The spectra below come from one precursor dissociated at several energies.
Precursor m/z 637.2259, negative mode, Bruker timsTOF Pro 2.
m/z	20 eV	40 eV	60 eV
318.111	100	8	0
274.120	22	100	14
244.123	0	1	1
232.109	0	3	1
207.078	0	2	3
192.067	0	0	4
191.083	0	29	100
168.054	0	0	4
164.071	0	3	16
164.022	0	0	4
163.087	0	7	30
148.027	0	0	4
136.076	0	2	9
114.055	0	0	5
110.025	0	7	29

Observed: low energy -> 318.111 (C15H16N3O5-) base peak; high energy -> 191.083 (C10H11N2O2-) base peak.
{"adduct": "[2M-H]-", "fragments": "318.111 C15H16N3O5-, 274.120 C14H16N3O3-, 191.083 C10H11N2O2-, 164.071 C9H10NO2-, 163.087 C9H11N2O-, 110.025 C5H4NO2-", "formula": "C15H17N3O5", "smiles": "CC(C)C(NC(=O)c1ccc(C(=O)O)o1)c1nc(C2CC2)no1"}
